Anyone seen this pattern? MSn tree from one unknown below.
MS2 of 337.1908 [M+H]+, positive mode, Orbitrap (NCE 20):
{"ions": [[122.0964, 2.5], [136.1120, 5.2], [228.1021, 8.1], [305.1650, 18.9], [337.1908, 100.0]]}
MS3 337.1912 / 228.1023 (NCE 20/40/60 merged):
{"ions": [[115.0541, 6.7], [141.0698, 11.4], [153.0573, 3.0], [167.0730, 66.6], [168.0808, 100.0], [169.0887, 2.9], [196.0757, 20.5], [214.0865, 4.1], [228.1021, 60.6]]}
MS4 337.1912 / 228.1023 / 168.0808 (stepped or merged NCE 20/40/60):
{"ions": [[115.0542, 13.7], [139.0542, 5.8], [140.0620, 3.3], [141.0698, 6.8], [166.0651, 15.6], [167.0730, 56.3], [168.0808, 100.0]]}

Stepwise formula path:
C21H25N2O2+, minus C7H11N gives C14H14NO2+, minus C2H4O2 gives C12H10N+
FORMULA	C21H24N2O2
SMILES	CCC12C=CCN3CCC4(C(=C(C(=O)OC)C1)Nc1ccccc14)C32
NAME	Tabersonine
REPORTED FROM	Catharanthus roseus, Voacanga africana, Tabernaemontana divaricata and 33 more
